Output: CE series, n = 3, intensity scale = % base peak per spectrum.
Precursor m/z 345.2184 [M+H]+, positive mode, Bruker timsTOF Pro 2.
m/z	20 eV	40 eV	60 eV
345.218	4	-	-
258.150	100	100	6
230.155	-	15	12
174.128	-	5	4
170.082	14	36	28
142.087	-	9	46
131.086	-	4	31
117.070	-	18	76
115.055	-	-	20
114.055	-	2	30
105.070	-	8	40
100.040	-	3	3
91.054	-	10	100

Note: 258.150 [C16H20NO2+] is the top peak at low CE, replaced by 91.054 [C7H7+] once the energy is high.
Write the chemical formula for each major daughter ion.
258.150 C16H20NO2+, 230.155 C15H20NO+, 170.082 C8H12NO3+, 142.087 C7H12NO2+, 131.086 C10H11+, 117.070 C9H9+, 115.055 C9H7+, 114.055 C5H8NO2+
From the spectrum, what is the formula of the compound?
C20H28N2O3
Proposed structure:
N1(C(=O)CCC(=O)N2CCOCC2)CCCC(c2ccccc2)CC1
